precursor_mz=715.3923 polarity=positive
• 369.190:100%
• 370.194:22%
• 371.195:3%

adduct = [2M+Na]+
formula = C18H26N4O3
instrument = Bruker timsTOF Pro 2
collision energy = 20 eV
ccs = 262.9
